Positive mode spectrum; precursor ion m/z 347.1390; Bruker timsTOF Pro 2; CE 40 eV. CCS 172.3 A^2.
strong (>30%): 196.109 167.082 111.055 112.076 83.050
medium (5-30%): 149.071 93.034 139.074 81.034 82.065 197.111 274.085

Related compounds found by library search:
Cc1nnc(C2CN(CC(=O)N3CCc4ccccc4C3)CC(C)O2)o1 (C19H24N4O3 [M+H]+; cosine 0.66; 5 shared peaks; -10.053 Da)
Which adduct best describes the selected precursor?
[M+H]+
What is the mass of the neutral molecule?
346.1311
Neutral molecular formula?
C13H22N4O5S
What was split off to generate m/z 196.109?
C4H9NO3S
Annotation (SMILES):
CCNC(=O)CN(CC1CCC(c2nc(C)no2)O1)S(C)(=O)=O
